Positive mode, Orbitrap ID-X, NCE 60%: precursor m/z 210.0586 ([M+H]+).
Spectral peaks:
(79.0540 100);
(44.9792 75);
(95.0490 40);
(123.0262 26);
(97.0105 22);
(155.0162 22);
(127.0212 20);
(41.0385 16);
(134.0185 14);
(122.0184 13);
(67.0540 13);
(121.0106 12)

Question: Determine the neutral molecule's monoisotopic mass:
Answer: 209.0510
Question: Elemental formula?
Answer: C10H11NO2S
Question: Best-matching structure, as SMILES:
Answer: O=C(O)c1cc2c(s1)CN(C1CC1)C2
